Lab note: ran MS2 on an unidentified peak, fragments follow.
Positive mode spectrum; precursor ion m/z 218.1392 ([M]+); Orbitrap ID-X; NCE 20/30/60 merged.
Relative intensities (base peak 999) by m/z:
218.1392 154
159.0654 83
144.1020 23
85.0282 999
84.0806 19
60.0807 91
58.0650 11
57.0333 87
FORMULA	C10H20NO4+
SMILES	CCC(=O)OC(CC(=O)O)C[N+](C)(C)C
NAME	Propionyl-L-Carnitine
REPORTED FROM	Homo sapiens
